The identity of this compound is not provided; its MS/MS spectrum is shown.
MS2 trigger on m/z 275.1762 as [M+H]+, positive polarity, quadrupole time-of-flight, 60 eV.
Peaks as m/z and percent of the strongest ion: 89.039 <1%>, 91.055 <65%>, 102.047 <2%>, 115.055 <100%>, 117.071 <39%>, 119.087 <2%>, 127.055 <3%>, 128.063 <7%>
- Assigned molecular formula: C16H22N2O2
- Chemical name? N-[(3,4-dihydro-1H-2-benzopyran-5-yl)methyl]-2,3-dimethylazetidine-1-carboxamide
- Connectivity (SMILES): CC1CN(C(=O)NCc2cccc3c2CCOC3)C1C
